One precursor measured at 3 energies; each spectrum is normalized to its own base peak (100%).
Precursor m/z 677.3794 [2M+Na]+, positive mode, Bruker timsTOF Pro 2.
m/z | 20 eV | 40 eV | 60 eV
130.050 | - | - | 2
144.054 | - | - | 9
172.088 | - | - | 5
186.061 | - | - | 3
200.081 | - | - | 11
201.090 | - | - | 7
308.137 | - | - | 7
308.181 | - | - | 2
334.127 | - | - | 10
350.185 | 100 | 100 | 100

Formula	C19H25N3O2
Smiles	Cc1ccc(C(C)C)c(OC(C)C(=O)N2CCc3[nH]ncc3C2)c1
